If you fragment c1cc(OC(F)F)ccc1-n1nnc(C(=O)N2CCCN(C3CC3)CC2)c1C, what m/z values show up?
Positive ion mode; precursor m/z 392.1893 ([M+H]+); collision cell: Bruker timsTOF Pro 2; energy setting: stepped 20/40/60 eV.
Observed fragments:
95.031	2
139.087	6
146.061	4
157.053	3
158.061	3
159.068	6
174.056	3
176.071	13
184.058	16
196.058	9
224.056	25
225.066	3
226.070	19
309.117	3
321.118	8
392.191	100
CCS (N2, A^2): 195.9
